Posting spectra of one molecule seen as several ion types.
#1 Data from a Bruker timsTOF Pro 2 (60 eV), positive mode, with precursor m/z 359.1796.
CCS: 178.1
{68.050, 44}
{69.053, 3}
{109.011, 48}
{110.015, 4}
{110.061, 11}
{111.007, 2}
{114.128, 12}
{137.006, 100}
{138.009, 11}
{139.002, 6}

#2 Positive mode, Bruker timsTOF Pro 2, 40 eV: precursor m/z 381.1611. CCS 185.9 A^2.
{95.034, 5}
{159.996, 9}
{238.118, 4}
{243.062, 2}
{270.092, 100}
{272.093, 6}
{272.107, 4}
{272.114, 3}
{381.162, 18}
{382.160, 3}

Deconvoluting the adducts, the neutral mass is 358.1723 from 359.1796 as [M+H]+; 358.1719 from 381.1611 as [M+Na]+.
Q: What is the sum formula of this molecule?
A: C20H26N2O2S
Q: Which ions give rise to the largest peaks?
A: from the [M+H]+ precursor, 137.006 C7H5OS+; 114.128 C7H16N+; 110.061 C6H8NO+; 109.011 C6H5S+; 68.050 C4H6N+
Q: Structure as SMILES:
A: c1(C)noc(C)c1CSc1ccccc1C(=O)N1CCCCCCC1
Q: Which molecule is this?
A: 1-(2-{[(3,5-dimethyl-1,2-oxazol-4-yl)methyl]sulfanyl}benzoyl)azocane
